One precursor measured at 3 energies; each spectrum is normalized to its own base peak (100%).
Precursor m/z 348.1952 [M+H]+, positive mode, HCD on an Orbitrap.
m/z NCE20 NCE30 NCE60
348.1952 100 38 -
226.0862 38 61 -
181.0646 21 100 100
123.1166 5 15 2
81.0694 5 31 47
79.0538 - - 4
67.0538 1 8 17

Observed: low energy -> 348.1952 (C23H26NO2+) base peak; high energy -> 181.0646 (C13H9O+) base peak.
Question: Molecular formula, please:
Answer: C23H25NO2
Question: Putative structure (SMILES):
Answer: CC(NC(=O)C1c2ccccc2Oc2ccccc21)C1CC2CCC1C2
